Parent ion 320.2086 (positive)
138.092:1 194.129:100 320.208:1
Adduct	[M+H]+
Neutral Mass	319.2008
Formula	C16H25N5O2
Precursor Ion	C16H26N5O2+
Smiles	Cc1noc(C2CCN(C(C)c3nc(C(C)(C)C)no3)CC2)n1
Name	1-[1-(3-tert-butyl-1,2,4-oxadiazol-5-yl)ethyl]-4-(3-methyl-1,2,4-oxadiazol-5-yl)piperidine
Instrument	Bruker timsTOF Pro 2
Collision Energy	20 eV
Ccs	178.6
